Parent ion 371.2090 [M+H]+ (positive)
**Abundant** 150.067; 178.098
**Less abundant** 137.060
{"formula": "C20H26N4O3", "fragments": "178.098 C9H12N3O+; 150.067 C7H8N3O+; 137.060 C8H9O2+", "smiles": "COc1cc(CN(C(=O)Nc2cc(C3CCC3)nn2C)C2CC2)ccc1O", "name": "3-(3-cyclobutyl-1-methyl-1H-pyrazol-5-yl)-1-cyclopropyl-1-[(4-hydroxy-3-methoxyphenyl)methyl]urea", "instrument": "Bruker timsTOF Pro 2", "collision_energy": "40 eV", "ccs": "198.1"}
